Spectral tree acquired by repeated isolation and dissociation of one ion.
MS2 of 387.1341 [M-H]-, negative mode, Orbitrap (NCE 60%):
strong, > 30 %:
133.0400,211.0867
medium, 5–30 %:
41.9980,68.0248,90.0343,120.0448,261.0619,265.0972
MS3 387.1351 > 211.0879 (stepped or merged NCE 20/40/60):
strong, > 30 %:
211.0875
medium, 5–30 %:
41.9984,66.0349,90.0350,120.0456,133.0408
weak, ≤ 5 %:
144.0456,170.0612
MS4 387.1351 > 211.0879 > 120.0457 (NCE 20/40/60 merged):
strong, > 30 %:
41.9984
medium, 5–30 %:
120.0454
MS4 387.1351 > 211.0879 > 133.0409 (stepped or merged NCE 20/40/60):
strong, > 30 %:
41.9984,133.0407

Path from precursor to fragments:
C23H19N2O4- -(C10H8O3)-> C13H11N2O- -(C6H5N)-> C7H6NO-
C23H19N2O4- -(C10H8O3)-> C13H11N2O- -(C6H6)-> C7H5N2O-
- What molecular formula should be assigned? C23H20N2O4
- Best-matching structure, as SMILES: O=C(CCc1ccccc1)Nc1cccc(NC(=O)c2ccccc2C(=O)O)c1
